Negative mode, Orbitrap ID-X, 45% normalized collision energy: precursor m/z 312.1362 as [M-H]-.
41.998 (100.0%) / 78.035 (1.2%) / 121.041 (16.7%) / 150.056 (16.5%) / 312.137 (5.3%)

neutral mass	313.1426
formula	C17H19N3O3
groups	amide, methoxy, benzene ring, pyridine
smiles	COc1cccc(C(=O)NCCCNC(=O)c2ccncc2)c1
